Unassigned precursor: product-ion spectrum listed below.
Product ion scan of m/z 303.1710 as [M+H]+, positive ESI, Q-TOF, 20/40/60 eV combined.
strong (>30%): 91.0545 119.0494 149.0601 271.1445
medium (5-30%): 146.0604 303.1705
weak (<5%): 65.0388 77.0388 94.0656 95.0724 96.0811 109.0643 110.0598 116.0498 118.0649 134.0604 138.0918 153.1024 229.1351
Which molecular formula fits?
C17H22N2O3
Putative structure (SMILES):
COCc1ccccc1C(=O)N1CCC2(CC1)CNC(=O)C2
Compound:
8-[2-(methoxymethyl)benzoyl]-2,8-diazaspiro[4.5]decan-3-one
